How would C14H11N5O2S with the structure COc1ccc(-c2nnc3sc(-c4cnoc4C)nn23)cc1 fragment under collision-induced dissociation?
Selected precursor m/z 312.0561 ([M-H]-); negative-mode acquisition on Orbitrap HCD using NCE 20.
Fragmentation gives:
Ion m/z | 57.9751 | 107.0244 | 270.0443 | 312.0550
relative abundance | 27 | 470 | 171 | 999
